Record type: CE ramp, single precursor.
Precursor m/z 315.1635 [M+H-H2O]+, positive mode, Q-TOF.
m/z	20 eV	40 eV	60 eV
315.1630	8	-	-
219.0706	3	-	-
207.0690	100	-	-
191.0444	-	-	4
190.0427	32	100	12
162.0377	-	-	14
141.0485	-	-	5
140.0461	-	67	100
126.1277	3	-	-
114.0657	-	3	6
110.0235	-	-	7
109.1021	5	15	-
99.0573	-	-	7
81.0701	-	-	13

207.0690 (C6H9F2N4O2+) rules the low-energy spectrum, and 140.0461 (C5H6N3O2+) rules the high-energy one.
{"fragments": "207.0690 C6H9F2N4O2+; 190.0427 C6H6F2N3O2+; 140.0461 C5H6N3O2+; 109.1021 C8H13+; 81.0701 C6H9+", "formula": "C14H22F2N4O3", "smiles": "Cn1nc(NC(=O)NCC2(O)CCCCCC2)cc1OC(F)F", "name": "3-[5-(difluoromethoxy)-1-methyl-1H-pyrazol-3-yl]-1-[(1-hydroxycycloheptyl)methyl]urea"}
